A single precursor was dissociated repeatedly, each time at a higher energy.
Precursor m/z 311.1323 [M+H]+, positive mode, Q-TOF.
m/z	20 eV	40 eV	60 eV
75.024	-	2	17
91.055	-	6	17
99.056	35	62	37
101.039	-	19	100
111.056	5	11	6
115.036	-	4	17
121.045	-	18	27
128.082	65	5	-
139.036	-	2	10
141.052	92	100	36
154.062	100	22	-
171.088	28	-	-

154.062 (C6H8N3O2+) dominates at low energy and 101.039 (C8H5+) at high energy.
From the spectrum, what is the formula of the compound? C14H16F2N4O2. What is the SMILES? Cc1noc(CCNC(=O)NC(C)c2ccc(F)c(F)c2)n1.
